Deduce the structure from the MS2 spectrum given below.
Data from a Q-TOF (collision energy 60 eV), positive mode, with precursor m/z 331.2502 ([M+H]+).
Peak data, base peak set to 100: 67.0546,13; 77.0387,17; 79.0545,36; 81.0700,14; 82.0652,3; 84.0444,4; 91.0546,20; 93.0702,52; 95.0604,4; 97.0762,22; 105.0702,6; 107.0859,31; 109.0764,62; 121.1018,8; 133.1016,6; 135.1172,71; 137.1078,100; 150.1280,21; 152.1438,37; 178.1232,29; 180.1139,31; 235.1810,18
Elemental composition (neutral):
C19H30N4O
Structural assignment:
Cc1cc(C)n(CCCNC(=O)N2CC3CC4CC(C3)CC2C4)n1
